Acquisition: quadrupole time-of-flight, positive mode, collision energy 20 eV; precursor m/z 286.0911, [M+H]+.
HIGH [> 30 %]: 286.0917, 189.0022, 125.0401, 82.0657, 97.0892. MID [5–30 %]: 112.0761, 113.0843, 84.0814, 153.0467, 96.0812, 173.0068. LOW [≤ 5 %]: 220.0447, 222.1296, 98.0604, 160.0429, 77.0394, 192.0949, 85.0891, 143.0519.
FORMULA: C13H16FNO3S
FRAGMENTS: 220.0447 C8H11FNO3S+, 189.0022 C7H6FO3S+, 173.0068 C7H6FO2S+, 125.0401 C7H6FO+, 97.0892 C6H11N+, 96.0812 C6H10N+, 84.0814 C5H10N+, 82.0657 C5H8N+
SMILES: C(C)(C)(C#C)N(C)S(=O)(=O)c1ccc(F)c(OC)c1
